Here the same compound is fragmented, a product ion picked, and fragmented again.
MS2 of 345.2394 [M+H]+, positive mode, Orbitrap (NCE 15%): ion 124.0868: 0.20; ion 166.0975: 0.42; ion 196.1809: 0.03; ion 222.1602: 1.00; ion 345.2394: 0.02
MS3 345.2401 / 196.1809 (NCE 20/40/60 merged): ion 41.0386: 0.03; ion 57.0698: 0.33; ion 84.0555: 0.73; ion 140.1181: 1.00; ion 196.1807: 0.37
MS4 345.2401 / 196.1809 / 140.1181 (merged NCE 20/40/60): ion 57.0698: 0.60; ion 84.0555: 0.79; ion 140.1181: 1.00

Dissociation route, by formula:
C18H29N6O+, minus C7H7N3O gives C11H22N3+, minus C4H8 gives C7H14N3+
- Give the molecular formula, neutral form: C18H28N6O
- Predicted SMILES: Cc1nccc(CNC(=O)Nc2cc(C(C)(C)C)nn2C(C)(C)C)n1
